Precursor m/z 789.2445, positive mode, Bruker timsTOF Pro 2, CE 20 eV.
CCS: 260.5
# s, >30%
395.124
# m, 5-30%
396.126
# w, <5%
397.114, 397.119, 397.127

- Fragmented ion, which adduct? [2M+H]+
- Mass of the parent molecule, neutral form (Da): 394.1174
- Which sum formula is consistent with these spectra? C16H21F3N2O4S
- Parent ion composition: C32H43F6N4O8S2+
